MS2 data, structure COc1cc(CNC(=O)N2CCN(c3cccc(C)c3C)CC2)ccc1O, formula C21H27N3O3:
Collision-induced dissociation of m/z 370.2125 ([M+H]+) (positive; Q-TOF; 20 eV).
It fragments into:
{370.2131, 2.5}
{246.1606, 2.3}
{234.1607, 5.5}
{217.1341, 5.5}
{191.1550, 100.0}
{137.0604, 6.5}
Collision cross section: 186.1
